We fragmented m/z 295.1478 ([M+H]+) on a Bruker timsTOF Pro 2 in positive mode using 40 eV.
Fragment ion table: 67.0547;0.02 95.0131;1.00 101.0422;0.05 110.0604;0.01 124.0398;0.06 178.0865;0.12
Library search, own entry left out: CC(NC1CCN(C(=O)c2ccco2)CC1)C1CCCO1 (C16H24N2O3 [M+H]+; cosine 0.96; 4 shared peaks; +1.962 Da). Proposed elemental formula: C15H22N2O2S. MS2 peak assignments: 178.0865 C10H12NO2+; 124.0398 C6H6NO2+; 95.0131 C5H3O2+. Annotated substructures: amide, secondary amine, thioether, piperidine, furan. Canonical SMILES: C1CSCCC1NC1CCN(C(=O)c2ccoc2)CC1. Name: 1-(furan-3-carbonyl)-N-(thian-4-yl)piperidin-4-amine.
